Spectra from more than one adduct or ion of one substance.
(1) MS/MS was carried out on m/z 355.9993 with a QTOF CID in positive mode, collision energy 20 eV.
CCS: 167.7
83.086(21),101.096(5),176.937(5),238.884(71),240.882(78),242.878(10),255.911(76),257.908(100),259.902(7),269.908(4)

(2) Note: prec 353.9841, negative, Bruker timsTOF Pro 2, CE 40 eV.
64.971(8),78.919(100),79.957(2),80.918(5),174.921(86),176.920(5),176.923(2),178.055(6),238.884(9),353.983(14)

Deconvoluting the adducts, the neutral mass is 354.9920 from 355.9993 as [M+H]+, 354.9914 from 353.9841 as [M-H]-.
1. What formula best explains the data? C11H18BrNO3S2
2. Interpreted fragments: from the [M+H]+ precursor, 255.911 C5H7BrNO2S2+, 238.884 C5H4BrO2S2+, 176.937 C5H6BrS+, 101.096 C6H13O+, 83.086 C6H11+
3. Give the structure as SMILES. O=S(=O)(NC(CO)C(C)(C)C)c1cc(C)c(Br)s1
